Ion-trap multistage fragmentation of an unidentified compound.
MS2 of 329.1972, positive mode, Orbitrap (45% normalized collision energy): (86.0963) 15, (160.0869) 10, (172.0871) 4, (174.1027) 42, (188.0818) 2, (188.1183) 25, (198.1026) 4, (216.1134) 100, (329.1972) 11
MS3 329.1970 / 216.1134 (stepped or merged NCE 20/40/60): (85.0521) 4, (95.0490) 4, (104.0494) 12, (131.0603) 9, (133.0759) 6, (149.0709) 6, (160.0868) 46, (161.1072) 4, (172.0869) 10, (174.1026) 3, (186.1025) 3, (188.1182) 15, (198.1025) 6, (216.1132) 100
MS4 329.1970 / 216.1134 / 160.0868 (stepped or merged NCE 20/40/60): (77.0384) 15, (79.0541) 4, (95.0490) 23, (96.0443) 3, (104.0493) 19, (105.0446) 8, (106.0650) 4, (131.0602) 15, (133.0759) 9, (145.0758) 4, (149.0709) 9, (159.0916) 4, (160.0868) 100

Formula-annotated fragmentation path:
C18H25N4O2+, minus C6H11NO gives C12H14N3O+, minus C3H4O gives C9H10N3+
adduct: [M+H]+
formula: C18H24N4O2
smiles: Cc1cc(C)c(C#N)c(N2CCOC(C(=O)N3CCCCC3)C2)n1
